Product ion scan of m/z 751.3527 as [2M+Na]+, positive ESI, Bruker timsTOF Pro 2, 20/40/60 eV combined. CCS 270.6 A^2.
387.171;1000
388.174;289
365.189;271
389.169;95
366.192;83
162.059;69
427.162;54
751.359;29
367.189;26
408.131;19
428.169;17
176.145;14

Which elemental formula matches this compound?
C19H28N2O3S
What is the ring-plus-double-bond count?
7
Deduced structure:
Cc1cc(C)cc(C2CCN(C(=O)C3CCCCN3S(C)(=O)=O)C2)c1
